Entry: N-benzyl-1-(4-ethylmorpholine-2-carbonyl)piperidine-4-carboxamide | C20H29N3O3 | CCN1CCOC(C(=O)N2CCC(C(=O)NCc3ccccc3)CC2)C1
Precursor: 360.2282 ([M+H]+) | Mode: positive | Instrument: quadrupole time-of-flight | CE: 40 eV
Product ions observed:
360.229(9)
219.149(4)
114.092(100)
112.076(12)
91.055(2)
86.097(6)
84.081(20)
